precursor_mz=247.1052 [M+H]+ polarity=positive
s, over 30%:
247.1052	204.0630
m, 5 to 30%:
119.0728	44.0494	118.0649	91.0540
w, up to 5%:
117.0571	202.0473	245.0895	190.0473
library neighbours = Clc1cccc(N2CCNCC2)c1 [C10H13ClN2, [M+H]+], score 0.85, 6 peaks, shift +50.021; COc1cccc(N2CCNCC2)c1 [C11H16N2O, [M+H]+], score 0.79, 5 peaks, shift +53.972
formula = C11H13F3N2O
groups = secondary amine, aniline nitrogen, benzene ring, piperazine, trifluoromethyl
smiles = C1CNCCN1c1ccc(OC(F)(F)F)cc1
instrument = Orbitrap ID-X
collision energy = NCE 20/45/60 merged
